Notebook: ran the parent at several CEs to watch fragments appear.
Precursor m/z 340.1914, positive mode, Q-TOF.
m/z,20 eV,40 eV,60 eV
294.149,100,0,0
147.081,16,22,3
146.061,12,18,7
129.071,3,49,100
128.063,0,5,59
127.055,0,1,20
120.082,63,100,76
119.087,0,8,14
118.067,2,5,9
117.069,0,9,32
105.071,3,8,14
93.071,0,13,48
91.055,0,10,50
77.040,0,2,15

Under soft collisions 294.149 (C19H20NO2+) leads; under hard collisions 129.071 (C10H9+) leads.
- Which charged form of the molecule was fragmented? [M+H]+
- Which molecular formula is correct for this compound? C21H25NO3
- Any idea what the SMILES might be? CCOCc1ccccc1CNC(=O)C1(O)CCc2ccccc2C1
